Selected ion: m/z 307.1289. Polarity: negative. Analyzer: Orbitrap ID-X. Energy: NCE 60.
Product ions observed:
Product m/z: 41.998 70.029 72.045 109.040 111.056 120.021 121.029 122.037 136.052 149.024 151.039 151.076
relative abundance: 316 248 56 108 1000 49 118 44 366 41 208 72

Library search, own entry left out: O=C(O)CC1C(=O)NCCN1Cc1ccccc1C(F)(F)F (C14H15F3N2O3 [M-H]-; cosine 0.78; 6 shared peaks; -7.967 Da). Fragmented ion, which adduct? [M-H]-. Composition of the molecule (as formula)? C15H20N2O5. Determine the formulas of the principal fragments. 136.052 C8H8O2-, 121.029 C7H5O2-, 111.056 C5H7N2O-, 70.029 C3H4NO-, 41.998 CNO-. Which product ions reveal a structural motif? 41.998 = cyanate. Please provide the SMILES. COc1cc(CN2CCNC(=O)C2CC(=O)O)cc(OC)c1.
